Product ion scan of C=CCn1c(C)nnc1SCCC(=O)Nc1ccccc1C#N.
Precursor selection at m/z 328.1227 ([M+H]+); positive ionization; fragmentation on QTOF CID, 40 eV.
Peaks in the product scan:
115.0202|5 116.0277|3[C3H6N3S+] 155.0610|5[C10H7N2+] 156.0599|100[C6H10N3S+] 173.0715|12[C10H9N2O+]
Collision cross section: 168.9
